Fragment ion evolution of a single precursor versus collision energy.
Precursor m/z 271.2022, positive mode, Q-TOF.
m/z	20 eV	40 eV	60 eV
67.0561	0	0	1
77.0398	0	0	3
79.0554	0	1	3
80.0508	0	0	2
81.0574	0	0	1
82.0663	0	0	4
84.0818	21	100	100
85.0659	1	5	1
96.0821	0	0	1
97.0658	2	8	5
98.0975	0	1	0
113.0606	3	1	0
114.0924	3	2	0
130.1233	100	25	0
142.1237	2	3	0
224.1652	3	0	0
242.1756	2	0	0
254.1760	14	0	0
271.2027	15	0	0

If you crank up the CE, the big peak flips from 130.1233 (C7H16NO+) to 84.0818 (C5H10N+).
adduct	[M+H]+
formula	C14H26N2O3
smiles	CCOC1CCCN(C(=O)C2(CN)CCOCC2)C1
